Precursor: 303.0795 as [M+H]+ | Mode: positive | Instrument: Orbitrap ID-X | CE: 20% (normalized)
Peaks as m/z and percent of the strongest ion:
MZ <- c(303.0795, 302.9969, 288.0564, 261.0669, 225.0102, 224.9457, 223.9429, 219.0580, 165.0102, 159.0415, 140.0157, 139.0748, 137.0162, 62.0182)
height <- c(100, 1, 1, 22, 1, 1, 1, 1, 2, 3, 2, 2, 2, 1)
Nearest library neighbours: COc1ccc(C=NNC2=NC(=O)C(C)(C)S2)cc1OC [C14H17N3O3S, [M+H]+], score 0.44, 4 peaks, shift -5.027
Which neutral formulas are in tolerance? C15H14N2O3S (-1.0 ppm), C23H10O (-3.1 ppm), C15H12ClFN4 (-4.1 ppm), C9H20Cl2N4OS (-4.2 ppm); 32 CHNOPSFCl formulas within 5 ppm
Formula: C15H14N2O3S
Precursor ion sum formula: C15H15N2O3S+
Give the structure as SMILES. COc1ccc(Nc2nc(-c3ccoc3)cs2)c(OC)c1
